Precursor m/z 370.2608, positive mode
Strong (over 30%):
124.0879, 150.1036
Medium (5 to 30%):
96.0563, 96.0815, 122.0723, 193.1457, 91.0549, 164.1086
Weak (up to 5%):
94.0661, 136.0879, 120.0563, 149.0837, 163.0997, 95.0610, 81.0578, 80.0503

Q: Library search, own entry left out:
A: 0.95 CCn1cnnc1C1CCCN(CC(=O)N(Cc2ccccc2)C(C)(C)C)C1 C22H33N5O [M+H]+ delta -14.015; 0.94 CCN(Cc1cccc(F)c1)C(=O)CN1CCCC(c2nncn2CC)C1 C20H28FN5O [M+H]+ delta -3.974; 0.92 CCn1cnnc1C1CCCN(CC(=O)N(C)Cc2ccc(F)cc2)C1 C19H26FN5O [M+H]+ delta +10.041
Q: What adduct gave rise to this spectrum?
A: [M+H]+
Q: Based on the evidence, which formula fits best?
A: C21H31N5O
Q: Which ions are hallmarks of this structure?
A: 91.0549 = benzyl/tropylium
Q: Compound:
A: N-benzyl-2-[3-(4-ethyl-4H-1,2,4-triazol-3-yl)piperidin-1-yl]-N-(propan-2-yl)acetamide
Q: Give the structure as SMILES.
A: CCn1cnnc1C1CCCN(CC(=O)N(Cc2ccccc2)C(C)C)C1
Q: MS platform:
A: Bruker timsTOF Pro 2
Q: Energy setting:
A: 60 eV
Q: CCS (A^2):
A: 195.0
